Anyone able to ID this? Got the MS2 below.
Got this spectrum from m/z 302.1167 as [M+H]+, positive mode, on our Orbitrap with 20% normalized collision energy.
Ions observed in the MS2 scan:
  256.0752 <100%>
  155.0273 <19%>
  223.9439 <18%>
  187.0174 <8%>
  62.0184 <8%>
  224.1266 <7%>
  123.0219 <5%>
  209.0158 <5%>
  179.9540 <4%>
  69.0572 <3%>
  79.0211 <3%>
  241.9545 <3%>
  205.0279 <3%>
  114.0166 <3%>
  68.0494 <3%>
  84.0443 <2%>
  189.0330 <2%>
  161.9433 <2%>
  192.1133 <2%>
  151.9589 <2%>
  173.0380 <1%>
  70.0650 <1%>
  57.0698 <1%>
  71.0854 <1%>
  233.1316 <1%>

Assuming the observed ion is [M+H]+, M is 302.1167 - 1.0073 = 301.1094 Da.
Only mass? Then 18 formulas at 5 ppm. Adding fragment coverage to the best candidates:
C12H19N3O4S -0.7 ppm, 79%
C10H21FNO6P +1.2 ppm, 70%
C7H20ClN7O2S +2.2 ppm, 71%
C11H17FN5O2P -3.2 ppm, 69%
C12H19N3O4S (-0.7 ppm, RDBE 5) gives the best fit to the product ions.
Given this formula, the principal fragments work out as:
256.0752 C10H14N3O3S+, loss of ethanol (C2H6O)
187.0174 C6H7N2O3S+, loss of C6H13NO
69.0572 C4H7N+, loss of C8H13N2O4S
Output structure CCOC(=O)c1c(S(=O)(=O)N2CCCC2)nn(C)c1C, formula C12H19N3O4S.
